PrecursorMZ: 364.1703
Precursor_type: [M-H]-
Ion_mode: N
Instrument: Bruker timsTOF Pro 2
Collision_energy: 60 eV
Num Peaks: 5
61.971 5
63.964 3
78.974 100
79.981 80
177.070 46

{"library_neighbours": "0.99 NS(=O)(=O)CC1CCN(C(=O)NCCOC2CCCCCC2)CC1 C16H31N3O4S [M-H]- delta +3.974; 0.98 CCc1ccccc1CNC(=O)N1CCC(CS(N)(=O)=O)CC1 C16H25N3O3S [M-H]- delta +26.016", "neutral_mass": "365.1773", "formula": "C18H27N3O3S", "fragments": "177.070 C6H13N2O2S-, 79.981 H2NO2S-, 78.974 HNO2S-, 61.971 NOS-", "smiles": "NS(=O)(=O)CC1CCN(C(=O)NCC2CCCc3ccccc32)CC1"}
